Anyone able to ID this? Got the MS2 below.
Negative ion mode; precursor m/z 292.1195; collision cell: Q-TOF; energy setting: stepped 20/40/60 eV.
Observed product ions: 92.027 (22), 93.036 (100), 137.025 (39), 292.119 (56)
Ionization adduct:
[M-H]-
Exact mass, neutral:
293.1263
Formula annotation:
C15H19NO5
What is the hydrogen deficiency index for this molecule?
7
Q: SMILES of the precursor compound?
O=C(O)c1ccc(OCCNC(=O)C2CCCCO2)cc1
